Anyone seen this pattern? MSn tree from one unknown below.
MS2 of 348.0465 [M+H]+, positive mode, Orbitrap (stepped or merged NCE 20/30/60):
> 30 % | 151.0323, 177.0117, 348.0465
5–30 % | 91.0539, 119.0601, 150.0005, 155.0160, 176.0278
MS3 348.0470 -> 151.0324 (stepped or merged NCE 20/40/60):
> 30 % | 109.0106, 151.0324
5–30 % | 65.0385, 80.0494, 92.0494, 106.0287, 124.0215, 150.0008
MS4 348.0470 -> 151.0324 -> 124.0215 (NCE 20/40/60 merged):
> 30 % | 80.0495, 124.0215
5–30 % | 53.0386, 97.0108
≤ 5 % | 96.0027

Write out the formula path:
C15H14N3O3S2+ -(C8H7NO3S)-> C7H7N2S+ -(CHN)-> C6H6NS+
- Neutral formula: C15H13N3O3S2
- Any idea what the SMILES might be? c1(S(=O)(=O)NC(=O)Nc2nc3ccccc3s2)ccc(C)cc1
